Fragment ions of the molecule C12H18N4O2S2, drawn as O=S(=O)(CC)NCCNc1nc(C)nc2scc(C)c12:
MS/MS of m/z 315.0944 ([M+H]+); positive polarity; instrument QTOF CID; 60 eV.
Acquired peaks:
mass | Relative intensity | ion
124.022 | 31 | 
139.033 | 19 | 
149.017 | 19 | C7H5N2S+
151.033 | 58 | C7H7N2S+
152.041 | 53 | 
163.033 | 78 | C8H7N2S+
164.041 | 100 | C8H8N2S+
192.060 | 74 | C9H10N3S+
Collision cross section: 165.9
